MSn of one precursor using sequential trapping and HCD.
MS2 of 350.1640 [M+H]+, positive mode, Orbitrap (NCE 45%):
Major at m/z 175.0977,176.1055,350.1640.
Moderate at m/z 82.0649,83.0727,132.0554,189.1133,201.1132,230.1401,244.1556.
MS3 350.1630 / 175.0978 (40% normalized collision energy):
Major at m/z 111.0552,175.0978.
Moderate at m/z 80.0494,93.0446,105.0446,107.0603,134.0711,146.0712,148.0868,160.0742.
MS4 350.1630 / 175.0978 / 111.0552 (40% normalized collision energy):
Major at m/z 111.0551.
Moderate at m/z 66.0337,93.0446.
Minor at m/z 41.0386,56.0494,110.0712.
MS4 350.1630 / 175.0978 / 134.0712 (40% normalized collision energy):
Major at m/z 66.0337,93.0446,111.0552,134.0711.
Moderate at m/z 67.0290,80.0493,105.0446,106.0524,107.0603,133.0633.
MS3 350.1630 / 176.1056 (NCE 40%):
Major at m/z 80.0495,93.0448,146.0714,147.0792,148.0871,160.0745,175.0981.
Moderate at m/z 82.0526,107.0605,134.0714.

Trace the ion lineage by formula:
C16H24N5O2S+, minus C7H13NO2S gives C9H11N4+, minus C2H3N gives C7H8N3+
C16H24N5O2S+, minus C7H12NO2S gives C9H12N4+
Formula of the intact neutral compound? C16H23N5O2S. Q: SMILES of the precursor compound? Cc1cc(N2CCC(N(C)S(=O)(=O)C3CC3)C2)n2nc(C)cc2n1.
